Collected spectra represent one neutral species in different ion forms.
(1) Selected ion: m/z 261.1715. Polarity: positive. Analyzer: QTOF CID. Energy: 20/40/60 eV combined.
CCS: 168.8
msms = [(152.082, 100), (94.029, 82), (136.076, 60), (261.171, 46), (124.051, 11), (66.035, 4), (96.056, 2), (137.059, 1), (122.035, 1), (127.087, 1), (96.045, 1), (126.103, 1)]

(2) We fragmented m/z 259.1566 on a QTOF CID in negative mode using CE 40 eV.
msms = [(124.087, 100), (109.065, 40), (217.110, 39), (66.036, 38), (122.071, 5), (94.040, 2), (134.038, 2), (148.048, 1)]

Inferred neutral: 260.1642 from 261.1715 as [M+H]+; 260.1639 from 259.1566 as [M-H]-
Q: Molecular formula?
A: C14H20N4O
Q: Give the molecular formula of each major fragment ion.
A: from the [M-H]- precursor, 217.110 C11H13N4O-, 124.087 C6H10N3-, 122.071 C6H8N3-, 66.036 C4H4N-
Q: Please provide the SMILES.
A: CCc1cc(NC(=O)c2cccn2C(C)C)n(C)n1
